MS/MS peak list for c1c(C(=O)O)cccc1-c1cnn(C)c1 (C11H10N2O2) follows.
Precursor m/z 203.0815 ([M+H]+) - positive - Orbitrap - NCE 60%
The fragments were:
{42.0337, 407},{65.0383, 206},{91.0539, 999},{95.0488, 224} C6H7O+,{103.0539, 272},{116.0492, 225},{117.0570, 948},{130.0648, 392}
